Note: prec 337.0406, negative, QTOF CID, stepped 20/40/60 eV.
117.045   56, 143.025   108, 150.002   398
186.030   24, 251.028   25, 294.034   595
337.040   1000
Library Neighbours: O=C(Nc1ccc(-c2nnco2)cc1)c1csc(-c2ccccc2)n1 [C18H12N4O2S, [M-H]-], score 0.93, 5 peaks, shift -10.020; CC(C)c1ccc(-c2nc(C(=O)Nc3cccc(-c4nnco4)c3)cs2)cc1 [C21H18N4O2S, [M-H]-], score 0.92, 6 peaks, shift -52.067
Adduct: [M-H]-
Neutral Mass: 338.0474
Candidate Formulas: C16H10N4O3S (+1.5 ppm), C12H9F2N6O2P (-4.1 ppm), C11H16ClF4O3P (+5.0 ppm); 124 CHNOPSFCl formulas within 10 ppm
Formula: C16H10N4O3S
Fragments: 150.002 C7H4NOS-; 117.045 C7H5N2-
Smiles: O=C(Nc1cccc(-c2nnco2)c1)c1csc(-c2ccoc2)n1
